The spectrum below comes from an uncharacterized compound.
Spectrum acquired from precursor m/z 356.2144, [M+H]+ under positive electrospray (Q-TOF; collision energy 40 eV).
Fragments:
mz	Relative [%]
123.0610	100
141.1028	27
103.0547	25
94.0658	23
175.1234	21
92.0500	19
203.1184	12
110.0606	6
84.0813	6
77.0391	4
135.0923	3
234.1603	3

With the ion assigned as [M+H]+, the free molecule has mass 356.2144 - 1.0073 = 355.2071.
Of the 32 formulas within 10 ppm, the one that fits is C21H26FN3O (+3.2 ppm, RDBE 10).
Interpretation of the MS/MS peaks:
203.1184 C12H15N2O+, loss of C9H12FN
175.1234 C11H15N2+, loss of C10H12FNO
141.1028 C7H13N2O+, loss of C14H14FN
123.0610 C8H8F+, loss of C13H19N3O
110.0606 C6H8NO+, loss of C15H19FN2
103.0547 C8H7+, loss of C13H20FN3O
92.0500 C6H6N+, loss of C15H21FN2O
Annotated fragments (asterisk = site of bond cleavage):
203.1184 *C(=O)C1CCCN(Cc2cccnc2)C1
175.1234 *C1CCCN(Cc2cccnc2)C1
141.1028 *N1CCCC(C(=O)N(*)C)C1
123.0610 *C(C)c1ccc(F)cc1
Output: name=N-[1-(4-fluorophenyl)ethyl]-N-methyl-1-[(pyridin-3-yl)methyl]piperidine-3-carboxamide; formula=C21H26FN3O; smiles=CC(c1ccc(F)cc1)N(C)C(=O)C1CCCN(Cc2cccnc2)C1
